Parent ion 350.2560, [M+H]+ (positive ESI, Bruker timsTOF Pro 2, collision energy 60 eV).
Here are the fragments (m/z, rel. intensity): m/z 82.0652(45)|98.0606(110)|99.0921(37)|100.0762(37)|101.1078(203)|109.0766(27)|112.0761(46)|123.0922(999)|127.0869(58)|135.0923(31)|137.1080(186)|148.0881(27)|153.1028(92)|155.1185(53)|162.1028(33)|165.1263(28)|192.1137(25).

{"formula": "C18H31N5O2", "name": "1-(4-methylpiperazin-1-yl)-3-[3-(1,3,5-trimethyl-1H-pyrazol-4-yl)morpholin-4-yl]propan-1-one", "smiles": "Cc1nn(C)c(C)c1C1COCCN1CCC(=O)N1CCN(C)CC1"}
